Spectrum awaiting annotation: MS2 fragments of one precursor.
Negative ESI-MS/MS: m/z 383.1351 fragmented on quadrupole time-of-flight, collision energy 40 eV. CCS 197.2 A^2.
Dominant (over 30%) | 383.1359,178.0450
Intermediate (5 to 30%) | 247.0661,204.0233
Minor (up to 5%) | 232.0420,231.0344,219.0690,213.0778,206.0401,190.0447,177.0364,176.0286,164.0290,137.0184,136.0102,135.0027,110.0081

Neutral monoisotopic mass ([M-H]-): 383.1351 + 1.0073 = 384.1424 Da
The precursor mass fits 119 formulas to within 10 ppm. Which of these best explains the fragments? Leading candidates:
C13H21N8O4P +0.1 ppm, 98%
C20H21FN4OS +1.0 ppm, 100%
C17H22F2N4O2S -2.0 ppm, 99%
C18H26FN2O2PS -3.4 ppm, 99%
C20H21FN4OS and C17H22F2N4O2S explain the fragments about equally well. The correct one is C20H21FN4OS (+1.0 ppm, RDBE 12).
Annotated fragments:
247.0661 C11H11N4OS-, loss of C9H9F
206.0401 C9H8N3OS-, loss of C11H12FN
204.0233 C9H6N3OS-, loss of C11H14FN
176.0286 C8H6N3S-, loss of C12H14FNO
The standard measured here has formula C20H21FN4OS and structure Cc1nc(N)c2c(C)c(C(=O)N3CCC(C)(c4cccc(F)c4)C3)sc2n1.
